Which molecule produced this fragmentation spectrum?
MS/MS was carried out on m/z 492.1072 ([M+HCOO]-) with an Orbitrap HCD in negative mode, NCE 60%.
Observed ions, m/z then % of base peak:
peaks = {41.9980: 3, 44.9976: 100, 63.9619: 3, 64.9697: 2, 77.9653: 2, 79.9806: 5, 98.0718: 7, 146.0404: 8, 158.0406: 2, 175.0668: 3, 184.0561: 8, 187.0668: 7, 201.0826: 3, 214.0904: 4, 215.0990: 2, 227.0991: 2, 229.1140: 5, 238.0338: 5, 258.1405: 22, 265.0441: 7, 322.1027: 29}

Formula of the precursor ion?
C22H23FN3O5S2-
Assign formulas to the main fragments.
322.1027 C15H17FN3O2S-; 258.1405 C15H17FN3-; 229.1140 C14H14FN2-; 201.0826 C12H10FN2-; 187.0668 C11H8FN2-; 41.9980 CNO-
Class-specific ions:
41.9980 = cyanate
Deduce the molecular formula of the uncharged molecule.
C21H22FN3O3S2
Calculate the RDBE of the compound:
12
Structure, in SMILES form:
CC1=C(c2ccc(F)cc2)S(=O)(=O)N=C1N1CCCN(C(=O)Cc2ccsc2)CC1
Compound:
1-{4-[5-(4-FLUOROPHENYL)-4-METHYL-1,1-DIOXIDO-3-ISOTHIAZOLYL]-1,4-DIAZEPAN-1-YL}-2-(3-THIENYL)ETHANONE
